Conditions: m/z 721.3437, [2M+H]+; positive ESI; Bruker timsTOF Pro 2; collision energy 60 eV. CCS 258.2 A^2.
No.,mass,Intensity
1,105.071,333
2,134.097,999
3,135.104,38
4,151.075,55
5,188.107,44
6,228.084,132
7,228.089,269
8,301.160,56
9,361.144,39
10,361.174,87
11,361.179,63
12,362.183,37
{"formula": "C19H24N2O5", "fragments": "228.089 C10H14NO5+; 134.097 C9H12N+; 105.071 C8H9+", "smiles": "O=C(O)CC1CN(C(=O)C2CC(=O)N(CCc3ccccc3)C2)CCO1"}
